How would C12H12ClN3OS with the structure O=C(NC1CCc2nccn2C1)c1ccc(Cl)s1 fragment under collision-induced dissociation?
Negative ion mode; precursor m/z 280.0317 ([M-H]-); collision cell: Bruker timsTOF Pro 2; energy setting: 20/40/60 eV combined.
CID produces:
```text
[80.981,39] C4HS-
[116.957,100] C4H2ClS-
[244.055,6] C12H10N3OS-
[280.032,35] C12H11ClN3OS-
```
